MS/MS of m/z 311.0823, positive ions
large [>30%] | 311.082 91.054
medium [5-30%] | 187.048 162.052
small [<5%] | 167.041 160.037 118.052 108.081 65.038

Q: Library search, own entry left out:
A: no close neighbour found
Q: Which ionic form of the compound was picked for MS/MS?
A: [M+H]+
Q: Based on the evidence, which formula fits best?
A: C15H13F3N2S
Q: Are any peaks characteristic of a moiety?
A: 91.054 = benzyl/tropylium
Q: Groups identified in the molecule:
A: aniline nitrogen; benzene ring; trifluoromethyl
Q: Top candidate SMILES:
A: FC(F)(F)c1cccc(NC(=S)NCc2ccccc2)c1
Q: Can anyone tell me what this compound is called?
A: N-benzyl-N'-[3-(trifluoromethyl)phenyl]thiourea
Q: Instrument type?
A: Orbitrap ID-X
Q: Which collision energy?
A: stepped or merged NCE 15/20/30/60
